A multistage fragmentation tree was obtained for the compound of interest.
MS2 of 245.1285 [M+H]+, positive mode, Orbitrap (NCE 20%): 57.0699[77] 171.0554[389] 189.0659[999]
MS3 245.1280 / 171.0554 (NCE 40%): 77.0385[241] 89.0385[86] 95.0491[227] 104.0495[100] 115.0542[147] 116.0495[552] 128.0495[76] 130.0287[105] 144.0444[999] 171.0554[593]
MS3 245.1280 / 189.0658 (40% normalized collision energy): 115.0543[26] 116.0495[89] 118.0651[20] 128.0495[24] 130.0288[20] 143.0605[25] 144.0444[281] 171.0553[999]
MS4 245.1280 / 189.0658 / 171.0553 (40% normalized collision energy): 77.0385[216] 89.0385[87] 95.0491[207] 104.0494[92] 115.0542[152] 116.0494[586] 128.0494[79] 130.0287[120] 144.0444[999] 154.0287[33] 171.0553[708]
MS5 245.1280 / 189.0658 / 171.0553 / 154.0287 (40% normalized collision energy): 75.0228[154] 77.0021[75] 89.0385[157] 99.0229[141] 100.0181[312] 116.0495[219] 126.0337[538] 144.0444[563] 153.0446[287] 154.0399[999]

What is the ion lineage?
C14H17N2O2+, minus C4H10O gives C10H7N2O+
C14H17N2O2+, minus C4H8 gives C10H9N2O2+, minus H2O gives C10H7N2O+, minus H3N gives C10H4NO+
Formula: C14H16N2O2
Name: 1-tert-butyl-5-phenyl-1H-pyrazole-4-carboxylic acid
Smiles: CC(C)(C)n1ncc(C(=O)O)c1-c1ccccc1
